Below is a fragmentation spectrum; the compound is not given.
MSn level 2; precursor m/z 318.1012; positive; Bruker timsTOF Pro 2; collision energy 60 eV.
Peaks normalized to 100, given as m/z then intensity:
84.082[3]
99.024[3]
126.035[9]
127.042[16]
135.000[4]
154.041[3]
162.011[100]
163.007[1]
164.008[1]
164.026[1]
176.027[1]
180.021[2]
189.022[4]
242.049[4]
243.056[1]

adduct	[M+H]+
formula	C16H16ClN3O2
smiles	O=C1CCCC(CNC(=O)c2ccc3ccc(Cl)cc3n2)N1
